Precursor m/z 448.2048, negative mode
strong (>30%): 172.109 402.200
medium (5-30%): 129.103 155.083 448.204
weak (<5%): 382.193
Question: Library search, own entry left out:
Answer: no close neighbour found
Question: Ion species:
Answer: [M+HCOO]-
Question: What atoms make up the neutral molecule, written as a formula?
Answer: C22H27F2N3O2
Question: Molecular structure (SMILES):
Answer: CC(C)(C)C(NC(=O)NC(Cc1ccccc1F)Cc1ccccc1F)C(N)=O
Question: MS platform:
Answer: Bruker timsTOF Pro 2
Question: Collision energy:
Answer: 20 eV
Question: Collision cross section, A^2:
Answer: 201.4
